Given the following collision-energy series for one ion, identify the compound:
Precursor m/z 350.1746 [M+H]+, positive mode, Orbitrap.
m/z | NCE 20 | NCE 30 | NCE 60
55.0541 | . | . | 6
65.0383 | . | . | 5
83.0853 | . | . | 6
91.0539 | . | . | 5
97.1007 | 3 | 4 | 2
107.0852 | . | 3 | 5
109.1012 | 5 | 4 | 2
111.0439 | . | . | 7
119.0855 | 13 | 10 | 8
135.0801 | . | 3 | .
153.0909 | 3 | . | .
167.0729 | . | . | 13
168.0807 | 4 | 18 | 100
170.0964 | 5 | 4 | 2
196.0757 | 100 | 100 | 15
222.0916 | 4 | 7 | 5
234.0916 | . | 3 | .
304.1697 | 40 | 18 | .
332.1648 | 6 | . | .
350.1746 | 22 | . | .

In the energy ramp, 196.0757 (C13H10NO+) starts as the base peak and 168.0807 (C12H10N+) ends as it.
{"formula": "C22H23NO3", "smiles": "CC12CCC(C(=O)N(c3ccccc3)c3ccccc3)(OC1=O)C2(C)C", "name": "4,7,7-trimethyl-3-oxo-N,N-diphenyl-2-oxabicyclo[2.2.1]heptane-1-carboxamide"}
